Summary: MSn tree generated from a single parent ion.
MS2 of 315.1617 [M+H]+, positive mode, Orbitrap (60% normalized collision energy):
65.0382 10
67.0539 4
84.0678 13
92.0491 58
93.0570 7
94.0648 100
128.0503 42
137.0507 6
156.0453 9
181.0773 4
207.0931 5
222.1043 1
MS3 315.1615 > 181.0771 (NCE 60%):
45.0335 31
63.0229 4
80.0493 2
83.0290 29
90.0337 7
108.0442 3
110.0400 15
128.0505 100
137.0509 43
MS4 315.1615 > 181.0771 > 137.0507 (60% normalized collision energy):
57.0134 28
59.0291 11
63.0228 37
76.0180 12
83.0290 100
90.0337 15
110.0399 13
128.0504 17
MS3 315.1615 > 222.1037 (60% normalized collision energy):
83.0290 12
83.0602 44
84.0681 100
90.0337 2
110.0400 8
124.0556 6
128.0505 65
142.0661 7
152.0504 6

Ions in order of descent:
C17H20FN4O+ -(C8H10N2)-> C9H10FN2O+ -(C2H4O)-> C7H6FN2+
C17H20FN4O+ -(C6H7N)-> C11H13FN3O+
Formula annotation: C17H19FN4O. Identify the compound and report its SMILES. Cc1nc(C(=O)N2CCN(Cc3cccnc3)CC2)ccc1F.
